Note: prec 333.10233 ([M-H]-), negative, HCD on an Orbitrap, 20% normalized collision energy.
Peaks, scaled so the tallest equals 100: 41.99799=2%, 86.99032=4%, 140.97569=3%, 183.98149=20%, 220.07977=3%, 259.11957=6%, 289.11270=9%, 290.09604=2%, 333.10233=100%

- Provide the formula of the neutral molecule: C15H18N4O3S
- Annotation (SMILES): CCCCc1ccc(NC(=O)CSc2n[nH]c(=O)[nH]c2=O)cc1
